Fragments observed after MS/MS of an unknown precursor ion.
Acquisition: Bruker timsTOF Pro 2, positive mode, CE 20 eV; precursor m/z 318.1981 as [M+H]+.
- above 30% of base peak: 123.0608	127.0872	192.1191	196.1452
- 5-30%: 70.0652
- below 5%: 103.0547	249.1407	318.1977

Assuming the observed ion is [M+H]+, M is 318.1981 - 1.0073 = 317.1908 Da.
Mass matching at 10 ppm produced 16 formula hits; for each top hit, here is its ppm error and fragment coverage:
C18H24FN3O +1.5 ppm, 100%
C15H25F2N3O2 -2.1 ppm, 79%
C8H22F3N9O +2.8 ppm, 70%
C13H27N5O2S +7.2 ppm, 83%
C15H28FN3OS -9.1 ppm, 79%
A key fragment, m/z 123.0608, matches C8H8F+ derived from C18H24FN3O and has no counterpart in C13H27N5O2S.
Since C18H24FN3O explains more fragment intensity than any rival, it was chosen (+1.5 ppm, RDBE 8).
Annotated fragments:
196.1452 C10H18N3O+, loss of C8H7F
192.1191 C12H15FN+, loss of C6H10N2O
127.0872 C6H11N2O+, loss of C12H14FN
123.0608 C8H8F+, loss of C10H17N3O
70.0652 C4H8N+, loss of C14H17FN2O
Give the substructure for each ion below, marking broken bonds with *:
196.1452 *N(Cc1nnc(C(C)(C)C)o1)C1CC1
192.1191 *CN(C1CC1)C(C)c1ccccc1F
127.0872 *c1nnc(C(C)(C)C)o1
123.0608 *C(C)c1ccccc1F
Candidate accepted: CC(c1ccccc1F)N(Cc1nnc(C(C)(C)C)o1)C1CC1, C18H24FN3O.
